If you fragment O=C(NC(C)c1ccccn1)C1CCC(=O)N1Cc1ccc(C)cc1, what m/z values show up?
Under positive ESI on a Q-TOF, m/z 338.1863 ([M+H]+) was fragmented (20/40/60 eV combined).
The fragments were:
77.0396 7 C6H5+
79.0553 7 C6H7+
103.0549 6 C8H7+
105.0706 100 C8H9+
188.1077 3 C12H14NO+
234.1247 4 C12H16N3O2+
246.1246 2 C13H16N3O2+
338.1872 17 C20H24N3O2+
